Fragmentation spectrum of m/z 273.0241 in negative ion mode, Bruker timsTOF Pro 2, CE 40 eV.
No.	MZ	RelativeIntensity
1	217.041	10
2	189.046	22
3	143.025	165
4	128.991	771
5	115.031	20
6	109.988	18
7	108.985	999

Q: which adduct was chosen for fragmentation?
[M-H]-
Formula:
C14H8ClFN2O
Top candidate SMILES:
N#Cc1cccc(NC(=O)c2ccc(Cl)cc2F)c1
Annotated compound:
4-chloro-N-(3-cyanophenyl)-2-fluorobenzamide
